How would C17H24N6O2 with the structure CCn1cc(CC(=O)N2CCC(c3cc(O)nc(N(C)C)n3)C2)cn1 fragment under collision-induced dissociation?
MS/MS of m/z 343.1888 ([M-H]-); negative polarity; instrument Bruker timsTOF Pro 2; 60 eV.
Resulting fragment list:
| m/z | rel. int. |
|---|---|
| 121.040 | 37 |
| 151.075 | 52 |
| 164.083 | 999 |
| 178.098 | 57 |
| 205.111 | 41 |
| 207.125 | 332 |
Ion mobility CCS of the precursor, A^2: 193.2
